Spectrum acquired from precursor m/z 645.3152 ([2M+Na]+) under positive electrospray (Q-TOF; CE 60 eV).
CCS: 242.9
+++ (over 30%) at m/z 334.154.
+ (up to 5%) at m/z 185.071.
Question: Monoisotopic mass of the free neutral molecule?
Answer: 311.1634
Question: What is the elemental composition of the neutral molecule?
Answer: C18H21N3O2
Question: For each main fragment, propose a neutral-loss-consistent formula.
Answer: 334.154 C18H21N3NaO2+
Question: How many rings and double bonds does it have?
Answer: 10
Question: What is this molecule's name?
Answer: (7-{2-[(1H-pyrazol-1-yl)methyl]benzoyl}-7-azabicyclo[2.2.1]heptan-2-yl)methanol
Question: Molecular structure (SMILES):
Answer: O=C(c1ccccc1Cn1cccn1)N1C2CCC1C(CO)C2
